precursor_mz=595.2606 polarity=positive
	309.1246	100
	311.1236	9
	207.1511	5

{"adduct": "[2M+Na]+", "formula": "C13H22N2O3S", "fragments": "309.1246 C13H22N2NaO3S+", "instrument": "Bruker timsTOF Pro 2", "collision_energy": "60 eV", "ccs": "230.3"}
